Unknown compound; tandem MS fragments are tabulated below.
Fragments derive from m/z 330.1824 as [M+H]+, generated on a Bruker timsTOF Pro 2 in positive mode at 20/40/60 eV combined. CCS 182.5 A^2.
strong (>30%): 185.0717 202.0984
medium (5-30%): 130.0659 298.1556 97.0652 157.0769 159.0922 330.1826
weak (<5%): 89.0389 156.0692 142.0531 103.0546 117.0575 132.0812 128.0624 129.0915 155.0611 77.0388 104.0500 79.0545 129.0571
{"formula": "C18H23N3O3", "smiles": "C1COCCC1(COC)NC(=O)c1ccc(-n2cccn2)c(C)c1"}
